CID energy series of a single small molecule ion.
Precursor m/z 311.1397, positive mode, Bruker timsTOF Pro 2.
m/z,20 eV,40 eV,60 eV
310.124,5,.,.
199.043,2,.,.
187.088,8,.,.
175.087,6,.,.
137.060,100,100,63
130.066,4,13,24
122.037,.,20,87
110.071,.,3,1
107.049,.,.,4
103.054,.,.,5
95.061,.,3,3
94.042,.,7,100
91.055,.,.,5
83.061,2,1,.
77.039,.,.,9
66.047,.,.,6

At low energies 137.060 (C8H9O2+) dominates the spectrum; 94.042 (C6H6O+) does so at high energies.
Q: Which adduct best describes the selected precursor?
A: [M+H]+
Q: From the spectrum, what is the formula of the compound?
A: C18H18N2O3
Q: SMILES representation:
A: COc1cc(CNC(=O)Cn2ccc3ccccc32)ccc1O
